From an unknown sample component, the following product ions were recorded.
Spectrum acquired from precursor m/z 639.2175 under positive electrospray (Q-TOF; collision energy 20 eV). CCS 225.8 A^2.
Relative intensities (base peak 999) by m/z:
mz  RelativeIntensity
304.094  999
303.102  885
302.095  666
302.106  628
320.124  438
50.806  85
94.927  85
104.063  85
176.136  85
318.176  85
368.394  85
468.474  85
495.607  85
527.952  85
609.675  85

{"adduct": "[2M+H]+", "formula": "C14H19F2NO3S", "smiles": "O=S(=O)(Cc1ccc(C(F)F)cc1)NCC1CCCC1O", "name": "1-[4-(difluoromethyl)phenyl]-N-{[(1R,2S)-2-hydroxycyclopentyl]methyl}methanesulfonamide"}
